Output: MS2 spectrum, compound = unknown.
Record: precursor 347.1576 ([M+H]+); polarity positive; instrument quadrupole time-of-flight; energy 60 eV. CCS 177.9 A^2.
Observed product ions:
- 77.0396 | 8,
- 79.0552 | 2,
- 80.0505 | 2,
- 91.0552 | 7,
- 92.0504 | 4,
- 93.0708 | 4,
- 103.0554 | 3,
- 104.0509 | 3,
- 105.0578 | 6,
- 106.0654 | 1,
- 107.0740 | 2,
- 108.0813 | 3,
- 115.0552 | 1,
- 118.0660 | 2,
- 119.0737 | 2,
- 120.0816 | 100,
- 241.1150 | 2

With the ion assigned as [M+H]+, the free molecule has mass 347.1576 - 1.0073 = 346.1503.
Accurate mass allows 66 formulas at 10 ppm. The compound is C19H20F2N2O2 (+3.0 ppm, 10 rings plus double bonds).
Explained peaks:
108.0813 C7H10N+, loss of C12H11F2NO2
105.0578 C7H7N+, loss of C12H14F2NO2
What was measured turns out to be Cc1cc(C)c(CNC(=O)C2Cc3ccccc3OC2C(F)F)cn1, i.e. C19H20F2N2O2.
